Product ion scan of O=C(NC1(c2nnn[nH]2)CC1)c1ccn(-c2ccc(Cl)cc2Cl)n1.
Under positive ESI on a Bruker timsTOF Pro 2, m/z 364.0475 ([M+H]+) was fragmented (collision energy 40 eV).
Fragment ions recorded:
238.9781 <1.00> [C10H5Cl2N2O+]
176.0145 <0.25>
237.9940 <0.08> [C10H6Cl2N3+]
81.0444 <0.02>
CCS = 185.0
